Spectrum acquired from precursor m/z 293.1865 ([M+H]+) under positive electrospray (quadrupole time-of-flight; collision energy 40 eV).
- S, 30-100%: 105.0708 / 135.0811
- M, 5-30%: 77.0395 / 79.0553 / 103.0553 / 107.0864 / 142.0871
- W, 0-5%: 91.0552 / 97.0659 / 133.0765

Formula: C16H24N2O3
Smiles: COc1cc(C)ccc1CNC(=O)C1(CN)CCOCC1
